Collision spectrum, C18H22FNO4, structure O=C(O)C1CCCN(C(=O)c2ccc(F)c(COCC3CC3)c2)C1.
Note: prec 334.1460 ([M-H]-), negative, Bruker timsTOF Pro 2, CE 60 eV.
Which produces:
Ion m/z:
69.035 87.025 107.031 124.033 179.086
Relative intensity:
4.3 21.4 100.0 13.7 4.7
annotation:
[C4H5O-] [C7H3-] [C7H4F-] [C7H5FO-] -
Ion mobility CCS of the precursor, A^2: 178.7
